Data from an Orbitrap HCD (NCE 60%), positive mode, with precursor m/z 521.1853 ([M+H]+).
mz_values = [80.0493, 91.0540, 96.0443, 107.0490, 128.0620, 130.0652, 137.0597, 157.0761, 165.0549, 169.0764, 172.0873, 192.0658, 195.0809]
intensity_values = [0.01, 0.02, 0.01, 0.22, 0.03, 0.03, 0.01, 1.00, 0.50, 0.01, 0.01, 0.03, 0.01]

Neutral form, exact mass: 520.1780. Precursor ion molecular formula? C27H29N4O5S+. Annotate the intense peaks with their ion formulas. 165.0549 C9H9O3+, 157.0761 C10H9N2+, 107.0490 C7H7O+. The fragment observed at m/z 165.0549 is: C9H9O3+. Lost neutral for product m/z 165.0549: C18H20N4O2S. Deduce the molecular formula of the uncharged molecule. C27H28N4O5S. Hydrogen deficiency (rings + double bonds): 16. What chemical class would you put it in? Azoles / Pyrazoles. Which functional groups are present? ester; sulfonamide; benzene ring; pyridine; pyrazole. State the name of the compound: Taprenepag isopropyl. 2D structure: CC(C)OC(=O)COc1cccc(CN(Cc2ccc(-n3cccn3)cc2)S(=O)(=O)c2cccnc2)c1.
